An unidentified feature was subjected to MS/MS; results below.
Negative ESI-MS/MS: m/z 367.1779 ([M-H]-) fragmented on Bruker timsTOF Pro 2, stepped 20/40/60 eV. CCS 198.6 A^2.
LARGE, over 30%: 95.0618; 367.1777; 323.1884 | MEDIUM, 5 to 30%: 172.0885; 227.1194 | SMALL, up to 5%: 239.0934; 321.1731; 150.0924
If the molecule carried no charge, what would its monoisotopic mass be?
368.1848
Report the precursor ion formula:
C20H23N4O3-
Key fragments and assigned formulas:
323.1884 C19H23N4O-, 239.0934 C13H11N4O-, 227.1194 C14H15N2O-, 172.0885 C10H10N3-, 95.0618 C5H7N2-
Propose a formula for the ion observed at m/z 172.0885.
C10H10N3-
Detected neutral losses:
CO2 (carbon dioxide) to 323.1884
Formula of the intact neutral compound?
C20H24N4O3
Rings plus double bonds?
11
What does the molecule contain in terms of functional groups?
carboxylic acid; amide; pyridine; pyrrolidine; pyrazole
Give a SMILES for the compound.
Cc1cc(C)n(-c2ccc(C(=O)N3C(C(=O)O)CC4CCCCC43)cn2)n1
